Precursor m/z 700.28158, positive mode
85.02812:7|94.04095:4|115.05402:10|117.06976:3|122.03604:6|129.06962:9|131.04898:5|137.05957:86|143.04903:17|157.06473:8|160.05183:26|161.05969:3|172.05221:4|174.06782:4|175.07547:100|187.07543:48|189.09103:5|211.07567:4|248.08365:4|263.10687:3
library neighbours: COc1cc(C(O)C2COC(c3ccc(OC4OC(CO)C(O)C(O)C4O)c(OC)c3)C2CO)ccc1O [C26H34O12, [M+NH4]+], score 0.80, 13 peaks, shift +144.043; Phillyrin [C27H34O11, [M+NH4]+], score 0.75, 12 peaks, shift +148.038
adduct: [M+NH4]+
formula: C32H42O16
fragments: 187.07543 C12H11O2+; 175.07547 C11H11O2+; 160.05183 C10H8O2+; 157.06473 C11H9O+; 143.04903 C10H7O+; 137.05957 C8H9O2+; 129.06962 C10H9+; 115.05402 C9H7+
class: Lignan glycosides
np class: Shikimates and Phenylpropanoids; Lignans
smiles: COc1cc(C2OCC3C(c4ccc(OC5OC(CO)C(O)C(O)C5O)c(OC)c4)OCC23)ccc1OC1OC(CO)C(O)C(O)C1O
name: Pinoresinol diglucoside
reported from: Eucommia ulmoides, Sedum sarmentosum and 1 more
instrument: Orbitrap ID-X
collision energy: NCE 60
